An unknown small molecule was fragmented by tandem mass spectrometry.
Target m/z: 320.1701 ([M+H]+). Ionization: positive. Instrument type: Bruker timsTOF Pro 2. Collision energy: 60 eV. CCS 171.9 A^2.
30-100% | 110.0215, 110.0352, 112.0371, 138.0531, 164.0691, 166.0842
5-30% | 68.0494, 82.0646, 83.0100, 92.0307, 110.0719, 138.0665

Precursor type [M+H]+; M(neutral) = 320.1701 - 1.0073 = 319.1628 Da.
Note: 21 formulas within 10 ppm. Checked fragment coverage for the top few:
C9H22N9O2P -1.8 ppm, 94%
C13H20F3N5O +2.6 ppm, 100%
C15H21N5O3 -5.1 ppm, 94%
C13H26ClN5S +9.6 ppm, 89%
C13H20F3N5O accounts for m/z 92.0307 as C3H4F2N+, something the runner-up C15H21N5O3 cannot do.
C13H20F3N5O is favoured by the fragmentation data (+2.6 ppm; RDBE 5).
Given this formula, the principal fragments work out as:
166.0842 C7H11F3N+, loss of C6H10N4O
164.0691 C7H9F3N+, loss of C6H12N4O
138.0531 C5H7F3N+, loss of C8H14N4O
110.0352 C4H4N3O+, loss of C9H17F3N2
110.0215 C3H3F3N+, loss of C10H18N4O
So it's CCn1cc(NC(=O)NCC2CCN(CC(F)(F)F)C2)cn1, which fits C13H20F3N5O.
